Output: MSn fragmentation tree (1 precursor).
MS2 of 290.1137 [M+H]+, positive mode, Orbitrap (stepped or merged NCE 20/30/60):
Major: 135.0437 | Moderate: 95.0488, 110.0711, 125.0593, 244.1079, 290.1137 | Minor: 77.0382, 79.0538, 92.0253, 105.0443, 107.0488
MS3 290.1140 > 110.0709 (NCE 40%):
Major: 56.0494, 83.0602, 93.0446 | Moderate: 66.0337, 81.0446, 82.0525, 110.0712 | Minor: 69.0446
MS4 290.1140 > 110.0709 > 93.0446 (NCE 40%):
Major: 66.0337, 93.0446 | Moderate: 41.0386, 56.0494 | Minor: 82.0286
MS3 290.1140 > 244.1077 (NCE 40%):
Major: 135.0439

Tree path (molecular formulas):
C14H16N3O4+ -(C9H8O4)-> C5H8N3+ -(H3N)-> C5H5N2+
C14H16N3O4+ -(CH2O2)-> C13H14N3O2+
Q: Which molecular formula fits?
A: C14H15N3O4
Q: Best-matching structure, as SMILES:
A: O=C(NC(Cc1cnc[nH]1)C(=O)O)c1ccc(OC)cc1
Q: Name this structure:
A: 3-(1H-imidazol-4-yl)-2-[(4-methoxyphenyl)formamido]propanoic acid
